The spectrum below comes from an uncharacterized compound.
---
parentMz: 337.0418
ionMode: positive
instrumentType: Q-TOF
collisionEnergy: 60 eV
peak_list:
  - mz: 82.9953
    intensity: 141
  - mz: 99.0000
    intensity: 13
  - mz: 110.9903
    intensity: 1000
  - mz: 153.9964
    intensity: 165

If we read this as [M+H]+, the neutral should be 337.0418 - 1.0073 = 336.0345 Da.
123 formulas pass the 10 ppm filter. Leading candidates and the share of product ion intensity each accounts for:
C9H8F3N6O3P -0.7 ppm, 100%
C11H11F6O3P -1.4 ppm, 100%
C13H12N4O3S2 -1.7 ppm, 100%
C14H18Cl2O3S -2.5 ppm, 100%
C15H13ClN2O3S +2.9 ppm, 100%
Equally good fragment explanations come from C15H13ClN2O3S and C11H11F6O3P. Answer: C15H13ClN2O3S, with +2.9 ppm error and RDBE 10.
Peak-by-peak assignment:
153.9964 C6H4NO2S+, loss of C9H10ClNO
110.9903 C5H3OS+, loss of C10H11ClN2O2
82.9953 C4H3S+, loss of C11H11ClN2O3
Cleaved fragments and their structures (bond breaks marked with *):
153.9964 *C(=O)c1ccc(C(N)=O)s1
82.9953 *c1ccc(*)s1
With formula C15H13ClN2O3S, the structure that explains the spectrum is CC1CN(C(=O)c2ccc(C(N)=O)s2)c2cccc(Cl)c2O1.
